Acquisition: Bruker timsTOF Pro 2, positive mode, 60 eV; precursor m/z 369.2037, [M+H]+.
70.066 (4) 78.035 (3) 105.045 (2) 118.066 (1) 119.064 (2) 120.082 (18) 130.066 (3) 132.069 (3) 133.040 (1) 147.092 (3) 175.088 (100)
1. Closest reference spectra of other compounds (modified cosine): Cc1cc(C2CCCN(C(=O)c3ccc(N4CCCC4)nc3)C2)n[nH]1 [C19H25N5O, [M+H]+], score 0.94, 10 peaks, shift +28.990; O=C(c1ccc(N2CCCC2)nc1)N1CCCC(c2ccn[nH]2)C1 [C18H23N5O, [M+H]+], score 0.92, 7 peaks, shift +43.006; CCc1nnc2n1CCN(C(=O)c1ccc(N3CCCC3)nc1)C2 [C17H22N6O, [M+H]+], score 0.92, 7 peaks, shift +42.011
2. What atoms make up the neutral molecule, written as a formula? C19H24N6O2
3. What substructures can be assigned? amide; pyridine; piperidine; pyrrolidine; pyrazole
4. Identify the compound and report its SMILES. NC(=O)c1cc(C2CCCN(C(=O)c3ccc(N4CCCC4)nc3)C2)n[nH]1
